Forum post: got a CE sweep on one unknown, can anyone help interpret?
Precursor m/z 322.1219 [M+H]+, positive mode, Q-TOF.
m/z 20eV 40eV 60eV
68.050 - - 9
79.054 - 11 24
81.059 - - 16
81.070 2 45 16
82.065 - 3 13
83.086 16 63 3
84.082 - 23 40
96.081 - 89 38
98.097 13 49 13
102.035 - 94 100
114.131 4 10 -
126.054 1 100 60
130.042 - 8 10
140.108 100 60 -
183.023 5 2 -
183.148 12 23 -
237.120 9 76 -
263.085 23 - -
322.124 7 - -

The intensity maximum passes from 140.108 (C8H14NO+) at low energy to 102.035 (C7H4N+) at high energy.
Main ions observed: 263.085 C13H15N2O2S+, 140.108 C8H14NO+, 102.035 C7H4N+, 98.097 C6H12N+, 96.081 C6H10N+, 84.082 C5H10N+, 83.086 C6H11+, 82.065 C5H8N+
Provide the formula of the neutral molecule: C15H19N3O3S
Structure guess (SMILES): CNC(=O)C1(NS(=O)(=O)c2ccc(C#N)cc2)CCCCC1
Name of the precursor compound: 1-(4-cyanobenzenesulfonamido)-N-methylcyclohexane-1-carboxamide
